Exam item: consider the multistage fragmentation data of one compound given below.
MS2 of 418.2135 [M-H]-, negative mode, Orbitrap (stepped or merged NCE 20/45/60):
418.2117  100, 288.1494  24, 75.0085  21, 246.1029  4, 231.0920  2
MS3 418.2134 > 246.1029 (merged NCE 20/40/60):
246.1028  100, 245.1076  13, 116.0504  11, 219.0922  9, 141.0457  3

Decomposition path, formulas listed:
C25H28N3O3- -(C9H16O3)-> C16H12N3-
FORMULA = C25H29N3O3
CLASS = Organic nitrogen compounds > Organonitrogen compounds > Amines
SMILES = CC(C)N(CCCCOCC(=O)O)c1cnc(-c2ccccc2)c(-c2ccccc2)n1
